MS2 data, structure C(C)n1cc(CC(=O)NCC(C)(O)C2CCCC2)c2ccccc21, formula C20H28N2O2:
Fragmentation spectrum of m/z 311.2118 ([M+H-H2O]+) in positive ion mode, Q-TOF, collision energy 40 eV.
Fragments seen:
S (> 30 %)	158.097
M (5–30 %)	109.102, 130.066
W (≤ 5 %)	67.054
CCS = 179.8
